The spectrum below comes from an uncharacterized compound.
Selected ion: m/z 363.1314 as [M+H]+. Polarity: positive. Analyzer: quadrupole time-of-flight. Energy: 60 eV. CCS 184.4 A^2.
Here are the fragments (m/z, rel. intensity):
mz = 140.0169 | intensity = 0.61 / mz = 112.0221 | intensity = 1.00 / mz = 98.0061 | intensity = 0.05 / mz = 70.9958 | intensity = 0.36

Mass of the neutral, [M+H]+ basis: 363.1314 - 1.0073 = 362.1241 Da
Formula: C17H22N4OS2, +1.7 ppm, RDBE 9 (one of 102 candidates at 10 ppm).
Fragment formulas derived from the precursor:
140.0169 C6H6NOS+, loss of C11H17N3S
112.0221 C5H6NS+, loss of C12H17N3OS
98.0061 C4H4NS+, loss of C13H19N3OS
Fragment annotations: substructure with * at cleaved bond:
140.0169 *C(=O)c1sc(C)nc1C
112.0221 *c1sc(C)nc1C
98.0061 *Cc1nccs1
The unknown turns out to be N-{6-azaspiro[2.5]octan-1-yl}-2,4-dimethyl-N-[(1,3-thiazol-2-yl)methyl]-1,3-thiazole-5-carboxamide; its formula is C17H22N4OS2 and its SMILES is Cc1nc(C)c(C(=O)N(Cc2nccs2)C2CC23CCNCC3)s1.
